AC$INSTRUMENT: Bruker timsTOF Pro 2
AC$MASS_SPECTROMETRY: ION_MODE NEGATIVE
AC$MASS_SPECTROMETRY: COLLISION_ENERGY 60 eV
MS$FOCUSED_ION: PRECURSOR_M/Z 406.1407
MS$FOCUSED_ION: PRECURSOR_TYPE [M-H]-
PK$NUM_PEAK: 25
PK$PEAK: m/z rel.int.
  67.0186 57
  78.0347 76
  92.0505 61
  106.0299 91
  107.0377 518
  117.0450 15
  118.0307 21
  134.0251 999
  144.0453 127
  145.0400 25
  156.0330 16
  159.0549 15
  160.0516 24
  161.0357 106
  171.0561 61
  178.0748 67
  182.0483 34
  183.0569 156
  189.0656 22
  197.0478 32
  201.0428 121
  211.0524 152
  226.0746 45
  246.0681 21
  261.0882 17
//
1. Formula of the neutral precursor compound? C22H21N3O5
2. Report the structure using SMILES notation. c1coc(C(=O)Nc2ccccc2C(=O)NC(C)C(=O)Nc2ccc(OC)cc2)c1
